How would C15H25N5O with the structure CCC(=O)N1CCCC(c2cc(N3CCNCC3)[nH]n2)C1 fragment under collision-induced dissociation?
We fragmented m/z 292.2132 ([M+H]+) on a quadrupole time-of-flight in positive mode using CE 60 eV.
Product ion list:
110.0722:28.6% "C5H8N3+"; 122.0728:88.2% "C6H8N3+"; 124.0877:100.0% "C6H10N3+"; 150.1030:34.6% "C8H12N3+"; 162.1034:33.0% "C9H12N3+"; 164.1189:81.0% "C9H14N3+"; 176.1190:32.1% "C10H14N3+"; 205.1458:38.8% "C11H17N4+"
CCS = 173.0
